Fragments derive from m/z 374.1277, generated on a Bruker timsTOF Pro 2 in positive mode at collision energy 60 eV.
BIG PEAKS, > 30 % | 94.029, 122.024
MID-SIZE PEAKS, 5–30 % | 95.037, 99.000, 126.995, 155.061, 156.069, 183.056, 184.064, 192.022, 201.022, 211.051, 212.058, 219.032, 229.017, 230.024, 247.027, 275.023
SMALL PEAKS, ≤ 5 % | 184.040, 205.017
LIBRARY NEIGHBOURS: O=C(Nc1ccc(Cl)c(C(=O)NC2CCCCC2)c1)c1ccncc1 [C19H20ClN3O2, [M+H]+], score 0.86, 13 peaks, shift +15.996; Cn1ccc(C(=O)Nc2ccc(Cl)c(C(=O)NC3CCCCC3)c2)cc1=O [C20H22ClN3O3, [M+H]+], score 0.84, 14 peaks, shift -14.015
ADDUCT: [M+H]+
NEUTRAL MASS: 373.1193
CANDIDATE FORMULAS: C19H20ClN3O3 (+3.0 ppm), C15H26Cl2FNO4 (-5.0 ppm), C13H25ClFN3O4S (-9.1 ppm); 103 CHNOPSFCl formulas within 10 ppm
FORMULA: C19H20ClN3O3
PRECURSOR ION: C19H21ClN3O3+
FRAGMENTS: 275.023 C13H8ClN2O3+; 122.024 C6H4NO2+; 94.029 C5H4NO+
SMILES: O=C(Nc1ccc(Cl)c(C(=O)NC2CCCCC2)c1)c1cc[nH]c(=O)c1
